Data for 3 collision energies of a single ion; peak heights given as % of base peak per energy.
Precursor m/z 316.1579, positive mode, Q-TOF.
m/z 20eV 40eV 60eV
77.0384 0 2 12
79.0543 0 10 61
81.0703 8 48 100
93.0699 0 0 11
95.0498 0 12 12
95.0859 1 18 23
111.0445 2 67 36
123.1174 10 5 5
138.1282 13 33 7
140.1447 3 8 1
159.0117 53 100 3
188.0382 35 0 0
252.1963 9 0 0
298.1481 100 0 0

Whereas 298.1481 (C15H24NO3S+) is the most intense fragment under gentle conditions, 81.0703 (C6H9+) prevails under harsh ones.
Question: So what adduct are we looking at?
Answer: [M+H]+
Question: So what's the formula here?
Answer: C15H25NO4S
Question: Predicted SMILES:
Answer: Cc1cc(S(=O)(=O)NCC2(CCO)CCCCC2)c(C)o1
